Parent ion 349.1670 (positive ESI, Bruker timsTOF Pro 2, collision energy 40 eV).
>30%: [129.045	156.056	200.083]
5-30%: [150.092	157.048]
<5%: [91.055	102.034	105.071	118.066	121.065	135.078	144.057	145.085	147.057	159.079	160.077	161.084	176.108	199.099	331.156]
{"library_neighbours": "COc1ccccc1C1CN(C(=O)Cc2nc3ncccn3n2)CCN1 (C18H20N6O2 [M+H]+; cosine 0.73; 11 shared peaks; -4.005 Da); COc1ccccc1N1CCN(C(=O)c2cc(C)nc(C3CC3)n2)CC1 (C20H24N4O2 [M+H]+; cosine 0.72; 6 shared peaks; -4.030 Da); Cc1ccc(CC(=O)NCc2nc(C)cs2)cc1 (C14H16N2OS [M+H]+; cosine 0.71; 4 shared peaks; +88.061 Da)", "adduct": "[M+H]+", "neutral_mass": "348.1586", "formula": "C20H20N4O2", "groups": "amide; methoxy; secondary amine; benzene ring; piperazine", "smiles": "COc1ccccc1C1CN(C(=O)c2cnc3ccccc3n2)CCN1", "name": "2-[3-(2-methoxyphenyl)piperazine-1-carbonyl]quinoxaline"}
